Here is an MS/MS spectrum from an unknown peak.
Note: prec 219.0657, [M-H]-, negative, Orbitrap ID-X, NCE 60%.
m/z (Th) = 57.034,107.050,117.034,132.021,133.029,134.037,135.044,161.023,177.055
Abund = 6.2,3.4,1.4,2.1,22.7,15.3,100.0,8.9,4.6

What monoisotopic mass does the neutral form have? 220.0736
Which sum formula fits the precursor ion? C12H11O4-
Molecular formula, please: C12H12O4
Unsaturation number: 7
Functional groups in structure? ketone, phenol, benzene ring
Structure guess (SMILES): CC(=O)C=C(O)C=Cc1ccc(O)c(O)c1
Name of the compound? hispolon
